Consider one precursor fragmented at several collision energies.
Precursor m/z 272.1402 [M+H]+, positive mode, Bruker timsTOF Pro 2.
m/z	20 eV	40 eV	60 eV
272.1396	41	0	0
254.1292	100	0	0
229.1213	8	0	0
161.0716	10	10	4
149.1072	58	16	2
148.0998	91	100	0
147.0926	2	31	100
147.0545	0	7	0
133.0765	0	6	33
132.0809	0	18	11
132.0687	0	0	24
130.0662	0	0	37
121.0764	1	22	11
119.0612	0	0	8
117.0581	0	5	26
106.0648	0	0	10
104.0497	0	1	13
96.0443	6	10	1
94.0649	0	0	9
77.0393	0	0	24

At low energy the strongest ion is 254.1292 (C15H16N3O+), but at high energy 147.0926 (C9H11N2+) outgrows it.
{"fragments": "254.1292 C15H16N3O+; 161.0716 C9H9N2O+; 149.1072 C9H13N2+; 148.0998 C9H12N2+; 147.0926 C9H11N2+; 133.0765 C8H9N2+; 132.0809 C9H10N+; 132.0687 C8H8N2+", "formula": "C15H17N3O2", "smiles": "c1c(CC(=O)Nc2ccc3c(c2)CCCN3)noc1C"}
